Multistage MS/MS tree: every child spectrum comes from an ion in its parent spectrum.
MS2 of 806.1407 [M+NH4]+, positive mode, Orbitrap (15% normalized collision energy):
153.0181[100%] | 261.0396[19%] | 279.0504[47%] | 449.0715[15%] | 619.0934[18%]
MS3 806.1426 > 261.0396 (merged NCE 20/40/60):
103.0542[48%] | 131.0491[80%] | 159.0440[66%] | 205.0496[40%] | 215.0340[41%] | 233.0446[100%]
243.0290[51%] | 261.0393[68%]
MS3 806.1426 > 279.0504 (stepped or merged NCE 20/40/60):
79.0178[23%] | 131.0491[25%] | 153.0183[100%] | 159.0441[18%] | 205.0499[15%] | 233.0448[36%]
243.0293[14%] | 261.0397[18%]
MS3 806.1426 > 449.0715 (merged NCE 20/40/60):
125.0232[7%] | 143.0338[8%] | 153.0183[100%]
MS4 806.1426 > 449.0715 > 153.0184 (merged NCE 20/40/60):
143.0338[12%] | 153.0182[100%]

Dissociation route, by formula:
C34H32NO22+ -(C14H15NO10)-> C20H17O12+ -(C13H12O8)-> C7H5O4+
Elemental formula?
C34H28O22
State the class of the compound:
Phenylpropanoids and polyketides / Tannins
Identify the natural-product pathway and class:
Shikimates and Phenylpropanoids > Phenolic acids (C6-C1) > Gallotannins
Putative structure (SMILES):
Oc1cc(C(=O)OC2OC(COC(=O)c3cc(O)c(O)c(O)c3)C(OC(=O)c3cc(O)c(O)c(O)c3)C(OC(=O)c3cc(O)c(O)c(O)c3)C2O)cc(O)c1O
Library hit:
1,3,4,6-Tetragalloylglucose
